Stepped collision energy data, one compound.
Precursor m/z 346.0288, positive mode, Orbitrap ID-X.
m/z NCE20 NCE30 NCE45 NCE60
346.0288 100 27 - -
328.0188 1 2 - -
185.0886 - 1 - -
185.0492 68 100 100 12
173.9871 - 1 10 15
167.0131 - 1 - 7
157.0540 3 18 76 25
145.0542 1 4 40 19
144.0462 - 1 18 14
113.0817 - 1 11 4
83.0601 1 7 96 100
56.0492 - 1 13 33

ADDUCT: [M+H]+
FRAGMENTS: 185.0492 C6H9N4OS+; 173.9871 C7H6Cl2N+; 157.0540 C5H9N4S+; 145.0542 C4H9N4S+; 144.0462 C4H8N4S+; 113.0817 C4H9N4+
FORMULA: C12H13Cl2N5OS
SMILES: CCc1nnc(SCC(=O)Nc2cc(Cl)cc(Cl)c2)n1N
